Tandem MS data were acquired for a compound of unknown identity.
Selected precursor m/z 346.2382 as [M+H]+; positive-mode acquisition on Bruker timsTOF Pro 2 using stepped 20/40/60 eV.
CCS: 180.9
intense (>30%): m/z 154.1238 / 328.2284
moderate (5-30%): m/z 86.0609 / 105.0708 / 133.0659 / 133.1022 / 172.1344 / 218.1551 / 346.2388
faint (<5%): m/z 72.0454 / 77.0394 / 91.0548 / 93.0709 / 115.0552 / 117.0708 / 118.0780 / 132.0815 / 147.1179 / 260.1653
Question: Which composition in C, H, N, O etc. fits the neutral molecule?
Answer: C21H31NO3
Question: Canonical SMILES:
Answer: CC(C)c1ccc(CCC(=O)N2CCOCC2C2CCCC2O)cc1
